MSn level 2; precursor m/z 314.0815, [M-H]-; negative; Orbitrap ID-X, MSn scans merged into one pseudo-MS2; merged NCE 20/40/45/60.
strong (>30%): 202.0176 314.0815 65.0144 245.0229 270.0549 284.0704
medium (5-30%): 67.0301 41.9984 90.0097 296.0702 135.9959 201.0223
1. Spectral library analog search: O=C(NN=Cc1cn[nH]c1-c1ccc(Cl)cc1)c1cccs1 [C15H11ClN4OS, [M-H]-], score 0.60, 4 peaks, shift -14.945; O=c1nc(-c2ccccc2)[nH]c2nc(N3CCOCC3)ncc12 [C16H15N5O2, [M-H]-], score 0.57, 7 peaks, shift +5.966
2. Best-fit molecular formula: C15H14ClN5O
3. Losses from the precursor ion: CH2O (formaldehyde) to 284.0704
4. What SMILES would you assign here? N#Cc1c(N)nc(N2CCOCC2)nc1-c1ccc(Cl)cc1
